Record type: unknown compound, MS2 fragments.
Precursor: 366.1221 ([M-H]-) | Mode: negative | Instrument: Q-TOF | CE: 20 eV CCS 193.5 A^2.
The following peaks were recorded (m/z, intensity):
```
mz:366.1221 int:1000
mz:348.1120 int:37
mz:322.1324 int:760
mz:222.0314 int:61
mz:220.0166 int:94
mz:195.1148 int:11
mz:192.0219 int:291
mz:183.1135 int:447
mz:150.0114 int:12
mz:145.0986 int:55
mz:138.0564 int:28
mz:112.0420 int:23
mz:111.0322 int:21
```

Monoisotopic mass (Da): 367.1299. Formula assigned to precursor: C17H21ClN3O4-. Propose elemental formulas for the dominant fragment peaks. 322.1324 C16H21ClN3O2-; 220.0166 C11H7ClNO2-; 192.0219 C10H7ClNO-; 183.1135 C9H15N2O2-; 145.0986 C6H13N2O2-. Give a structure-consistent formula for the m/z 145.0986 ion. C6H13N2O2-. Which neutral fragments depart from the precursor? CO2 (carbon dioxide) to 322.1324. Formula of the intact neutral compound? C17H22ClN3O4. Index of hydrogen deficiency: 8. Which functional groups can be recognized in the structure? carboxylic acid; amide; lactam; tertiary amine; benzene ring; aryl chloride. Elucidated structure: CN(C)CCN(CC(=O)O)C(=O)C1CC(=O)N(c2ccc(Cl)cc2)C1.
